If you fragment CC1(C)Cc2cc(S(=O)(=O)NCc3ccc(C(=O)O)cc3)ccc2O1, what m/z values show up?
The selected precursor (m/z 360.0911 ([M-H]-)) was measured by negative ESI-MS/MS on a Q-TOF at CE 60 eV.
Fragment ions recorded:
abundant (above 30% of base peak):
147.082 [C10H11O-] 146.074 [C10H10O-] 226.055 [C10H12NO3S-]
less abundant (5-30%):
162.069 106.042 [C7H6O-] 77.965 [NO2S-] 107.050 [C7H7O-] 210.023 [C9H8NO3S-]
